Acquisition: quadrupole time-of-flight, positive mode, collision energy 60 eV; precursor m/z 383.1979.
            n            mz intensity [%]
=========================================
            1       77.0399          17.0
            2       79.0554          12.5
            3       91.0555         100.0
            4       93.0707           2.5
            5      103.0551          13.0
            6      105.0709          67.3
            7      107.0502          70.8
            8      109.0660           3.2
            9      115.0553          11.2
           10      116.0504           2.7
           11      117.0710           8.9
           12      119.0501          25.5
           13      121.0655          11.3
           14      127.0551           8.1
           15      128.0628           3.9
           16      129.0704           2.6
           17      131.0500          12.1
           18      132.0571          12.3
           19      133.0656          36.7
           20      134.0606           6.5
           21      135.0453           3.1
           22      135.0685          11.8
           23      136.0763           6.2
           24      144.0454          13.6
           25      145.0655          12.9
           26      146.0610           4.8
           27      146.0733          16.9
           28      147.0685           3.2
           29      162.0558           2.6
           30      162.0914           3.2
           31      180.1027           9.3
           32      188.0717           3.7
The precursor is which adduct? [M+H]+. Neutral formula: C22H26N2O4. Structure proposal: O=C(NCc1ccccc1OC1CCC1)N1CCOC(c2cccc(O)c2)C1.
